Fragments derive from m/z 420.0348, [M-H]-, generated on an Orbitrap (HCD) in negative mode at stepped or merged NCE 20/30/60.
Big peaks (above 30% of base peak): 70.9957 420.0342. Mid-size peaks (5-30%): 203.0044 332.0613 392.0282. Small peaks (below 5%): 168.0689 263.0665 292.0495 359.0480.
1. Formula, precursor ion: C15H8F6N5OS-
2. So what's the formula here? C15H9F6N5OS
3. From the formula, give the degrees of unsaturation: 11
4. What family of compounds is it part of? Anilides
5. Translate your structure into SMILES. Cc1nnsc1C(=O)Nc1ccc(-n2nc(C(F)(F)F)cc2C(F)(F)F)cc1
